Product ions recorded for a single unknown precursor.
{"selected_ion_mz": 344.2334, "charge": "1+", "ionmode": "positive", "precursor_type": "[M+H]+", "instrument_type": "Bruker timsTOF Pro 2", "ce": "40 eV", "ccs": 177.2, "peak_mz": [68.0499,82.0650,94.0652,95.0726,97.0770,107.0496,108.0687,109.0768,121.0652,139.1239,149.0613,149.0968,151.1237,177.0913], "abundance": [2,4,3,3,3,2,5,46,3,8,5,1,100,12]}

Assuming [M+H]+, subtracting the adduct gives 344.2334 - 1.0073 = 343.2261 Da for the neutral.
19 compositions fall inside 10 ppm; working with C20H29N3O2 (+0.4 ppm; RDBE 8).
Working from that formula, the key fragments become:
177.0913 C11H13O2+, loss of C9H17N3
151.1237 C9H15N2+, loss of C11H15NO2
139.1239 C8H15N2+, loss of C12H15NO2
109.0768 C6H9N2+, loss of C14H21NO2
108.0687 C6H8N2+, loss of C14H22NO2
Putative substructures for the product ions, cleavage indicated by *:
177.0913 *C1CCOc2ccc(OCC)cc21
151.1237 *Cc1c(C)nn(CCC)c1C
139.1239 *c1c(C)nn(CCC)c1C
Match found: C20H29N3O2 / CCCn1nc(C)c(CNC2CCOc3ccc(OCC)cc32)c1C
